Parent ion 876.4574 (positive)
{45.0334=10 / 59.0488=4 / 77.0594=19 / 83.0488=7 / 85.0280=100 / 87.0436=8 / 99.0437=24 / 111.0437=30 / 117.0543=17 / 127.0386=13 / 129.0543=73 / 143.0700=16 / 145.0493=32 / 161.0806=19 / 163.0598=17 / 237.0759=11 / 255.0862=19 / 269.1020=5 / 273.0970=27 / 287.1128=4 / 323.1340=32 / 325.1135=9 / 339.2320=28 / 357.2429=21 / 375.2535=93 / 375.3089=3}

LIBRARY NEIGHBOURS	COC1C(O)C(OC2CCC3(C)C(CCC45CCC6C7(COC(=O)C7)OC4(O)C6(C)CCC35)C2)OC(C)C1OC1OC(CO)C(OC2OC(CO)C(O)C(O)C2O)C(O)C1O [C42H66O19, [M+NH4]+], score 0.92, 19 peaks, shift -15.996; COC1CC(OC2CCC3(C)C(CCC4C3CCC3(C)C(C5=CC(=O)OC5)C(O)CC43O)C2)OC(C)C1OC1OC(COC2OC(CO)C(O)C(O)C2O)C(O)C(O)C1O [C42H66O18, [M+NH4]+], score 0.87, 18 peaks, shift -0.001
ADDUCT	[M+NH4]+
FORMULA	C42H66O18
NP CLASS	Terpenoids > Steroids
SMILES	COC1C(O)C(OC2CCC3(C)C(CCC4C3CCC3(C)C(C5=CC(=O)OC5)CCC43O)C2)OC(C)C1OC1OC(COC2OC(CO)C(O)C(O)C2O)C(O)C(O)C1O
NAME	Thevetin B
MAIN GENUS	Thevetia
INSTRUMENT	Orbitrap ID-X
COLLISION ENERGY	NCE 20
